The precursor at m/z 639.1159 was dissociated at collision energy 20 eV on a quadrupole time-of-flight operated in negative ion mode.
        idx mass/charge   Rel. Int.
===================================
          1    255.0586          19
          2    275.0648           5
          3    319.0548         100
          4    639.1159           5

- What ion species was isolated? [2M-H]-
- Neutral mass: 320.0620
- Formula: C12H11F3N2O5
- Major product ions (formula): 319.0548 C12H10F3N2O5-, 275.0648 C11H10F3N2O3-, 255.0586 C11H9F2N2O3-
- Putative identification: 5-{[2-oxo-1-(2,2,2-trifluoroethyl)pyrrolidin-3-yl]carbamoyl}furan-2-carboxylic acid
- Annotated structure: O=C(O)c1ccc(C(=O)NC2CCN(CC(F)(F)F)C2=O)o1
